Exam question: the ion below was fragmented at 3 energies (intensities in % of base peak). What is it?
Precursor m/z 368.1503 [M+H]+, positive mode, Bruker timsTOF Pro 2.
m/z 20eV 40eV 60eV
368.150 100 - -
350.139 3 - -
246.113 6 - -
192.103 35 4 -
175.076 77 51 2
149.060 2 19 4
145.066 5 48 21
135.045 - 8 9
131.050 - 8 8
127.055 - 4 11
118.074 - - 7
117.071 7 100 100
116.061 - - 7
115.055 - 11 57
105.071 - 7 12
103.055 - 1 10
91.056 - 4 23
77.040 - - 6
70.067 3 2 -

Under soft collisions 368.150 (C21H22NO5+) leads; under hard collisions 117.071 (C9H9+) leads.
FRAGMENTS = 192.103 C11H14NO2+, 175.076 C11H11O2+, 149.060 C9H9O2+, 145.066 C10H9O+, 127.055 C10H7+, 117.071 C9H9+, 115.055 C9H7+, 105.071 C8H9+
FORMULA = C21H21NO5
NAME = 4-{3-[2-(1,3-dioxaindan-5-yl)pyrrolidin-1-yl]-3-oxopropyl}benzoic acid
SMILES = O=C(O)c1ccc(CCC(=O)N2CCCC2c2ccc3c(c2)OCO3)cc1
